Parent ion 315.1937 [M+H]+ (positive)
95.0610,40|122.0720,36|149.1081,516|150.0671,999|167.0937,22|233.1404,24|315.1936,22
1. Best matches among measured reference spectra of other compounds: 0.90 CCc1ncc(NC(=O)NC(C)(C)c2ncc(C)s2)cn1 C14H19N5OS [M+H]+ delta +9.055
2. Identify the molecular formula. C16H22N6O
3. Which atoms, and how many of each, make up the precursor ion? C16H23N6O+
4. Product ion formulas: 150.0671 C7H8N3O+; 149.1081 C9H13N2+; 95.0610 C5H7N2+
5. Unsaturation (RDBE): 9
6. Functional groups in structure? amide; piperidine; pyrazole
7. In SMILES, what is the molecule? CN(C)c1cnc(C(=O)N2CCCCC2c2cnn(C)c2)cn1
8. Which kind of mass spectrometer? Bruker timsTOF Pro 2
9. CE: 20 eV
10. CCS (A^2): 175.4
